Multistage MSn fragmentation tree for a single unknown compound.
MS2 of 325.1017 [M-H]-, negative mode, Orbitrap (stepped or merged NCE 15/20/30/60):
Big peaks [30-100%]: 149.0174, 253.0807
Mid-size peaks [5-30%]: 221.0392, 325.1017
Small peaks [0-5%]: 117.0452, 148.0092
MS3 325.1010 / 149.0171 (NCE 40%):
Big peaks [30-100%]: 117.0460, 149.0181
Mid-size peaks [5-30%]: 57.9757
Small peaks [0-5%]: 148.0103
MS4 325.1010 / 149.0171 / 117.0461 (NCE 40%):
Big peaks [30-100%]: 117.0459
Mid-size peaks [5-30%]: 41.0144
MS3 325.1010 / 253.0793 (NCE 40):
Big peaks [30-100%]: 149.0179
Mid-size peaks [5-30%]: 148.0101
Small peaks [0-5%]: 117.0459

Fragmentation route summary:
C18H17N2O2S-, minus C11H12O2 gives C7H5N2S-, minus S gives C7H5N2-
C18H17N2O2S-, minus C3H4O2 gives C15H13N2S-
FORMULA: C18H18N2O2S
SMILES: O=C(O)CCn1c(SCCc2ccccc2)nc2ccccc21
